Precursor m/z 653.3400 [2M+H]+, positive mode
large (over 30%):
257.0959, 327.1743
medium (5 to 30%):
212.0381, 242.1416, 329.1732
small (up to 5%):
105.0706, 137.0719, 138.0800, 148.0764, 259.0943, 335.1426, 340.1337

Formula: C16H26N2O3S
Precursor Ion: C32H53N4O6S2+
Smiles: C(C)(C(C)C)N(CC)C(=O)c1ccc(S(=O)(=O)N(C)C)cc1
Instrument: Bruker timsTOF Pro 2
Collision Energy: stepped 20/40/60 eV
Ccs: 248.4
